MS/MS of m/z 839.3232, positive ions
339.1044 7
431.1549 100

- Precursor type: [2M+Na]+
- Molecular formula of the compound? C21H23F3N2O3
- Instrument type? Bruker timsTOF Pro 2
- Collision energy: 40 eV
- CCS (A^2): 264.7
